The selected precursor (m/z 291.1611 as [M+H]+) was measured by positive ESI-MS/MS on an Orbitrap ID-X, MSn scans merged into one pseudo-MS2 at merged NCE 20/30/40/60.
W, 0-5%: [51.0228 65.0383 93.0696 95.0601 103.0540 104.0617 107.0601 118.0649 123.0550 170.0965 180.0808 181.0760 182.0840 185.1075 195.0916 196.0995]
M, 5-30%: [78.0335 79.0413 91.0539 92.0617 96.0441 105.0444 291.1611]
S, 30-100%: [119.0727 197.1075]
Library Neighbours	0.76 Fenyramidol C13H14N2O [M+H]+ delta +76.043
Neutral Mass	290.1531
Formula	C18H18N4
Fragments	197.1075 C13H13N2+; 182.0840 C12H10N2+; 119.0727 C8H9N+; 105.0444 C6H5N2+; 92.0617 C7H8+; 91.0539 C7H7+; 79.0413 C5H5N+; 78.0335 C5H4N+
Smiles	c1ccc(NCc2ccc(CNc3ccccn3)cc2)nc1
